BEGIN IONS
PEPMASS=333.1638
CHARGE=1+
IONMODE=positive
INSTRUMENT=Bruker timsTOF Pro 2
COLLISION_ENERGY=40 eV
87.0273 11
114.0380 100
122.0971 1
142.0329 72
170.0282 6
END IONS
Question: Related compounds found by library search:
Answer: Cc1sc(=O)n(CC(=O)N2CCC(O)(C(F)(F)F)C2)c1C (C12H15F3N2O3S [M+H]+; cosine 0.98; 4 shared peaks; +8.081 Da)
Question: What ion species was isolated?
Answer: [M+H]+
Question: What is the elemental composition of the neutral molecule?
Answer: C18H24N2O2S
Question: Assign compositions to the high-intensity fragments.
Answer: 170.0282 C7H8NO2S+; 142.0329 C6H8NOS+; 114.0380 C5H8NS+
Question: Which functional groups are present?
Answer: amide; benzene ring; thiazole
Question: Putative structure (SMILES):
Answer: Cc1ccc(C)c(N(C(=O)Cn2c(C)c(C)sc2=O)C(C)C)c1
Question: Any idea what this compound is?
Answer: 2-(4,5-dimethyl-2-oxo-2,3-dihydro-1,3-thiazol-3-yl)-N-(2,5-dimethylphenyl)-N-(propan-2-yl)acetamide
